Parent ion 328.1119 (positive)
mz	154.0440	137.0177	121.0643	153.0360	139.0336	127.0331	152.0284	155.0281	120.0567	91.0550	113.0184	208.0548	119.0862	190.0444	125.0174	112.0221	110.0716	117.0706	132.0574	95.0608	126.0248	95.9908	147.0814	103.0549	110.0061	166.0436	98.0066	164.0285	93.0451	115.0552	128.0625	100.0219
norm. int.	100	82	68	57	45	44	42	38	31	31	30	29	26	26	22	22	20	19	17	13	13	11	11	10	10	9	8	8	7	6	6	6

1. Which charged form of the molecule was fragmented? [M+H]+
2. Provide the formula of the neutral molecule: C17H17N3O2S
3. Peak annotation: 154.0440 C6H8N3S+, 152.0284 C6H6N3S+, 121.0643 C8H9O+
4. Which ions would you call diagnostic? 91.0550 = benzyl/tropylium
5. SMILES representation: Cc1ccc2c(c1)CCC(c1nc(-c3c(C)nsc3C)no1)O2
6. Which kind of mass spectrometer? Bruker timsTOF Pro 2
7. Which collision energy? 60 eV
8. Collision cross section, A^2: 181.3
